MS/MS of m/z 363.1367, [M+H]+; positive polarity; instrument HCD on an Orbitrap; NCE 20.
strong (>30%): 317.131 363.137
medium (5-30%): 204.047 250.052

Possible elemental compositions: C12H23N6O3PS (+1.2 ppm), C18H22N2O4S (-1.7 ppm), C19H23FN2S2 (+2.1 ppm), C26H18O2 (-3.5 ppm), C12H27ClN2O6S (+4.4 ppm); 55 CHNOPSFCl formulas within 5 ppm. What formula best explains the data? C18H22N2O4S. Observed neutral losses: CH2O2 (formic acid (or H2O + CO)) to 317.131. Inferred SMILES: COc1ccccc1-c1nc(CC(=O)NC(CC(C)C)C(=O)O)cs1.
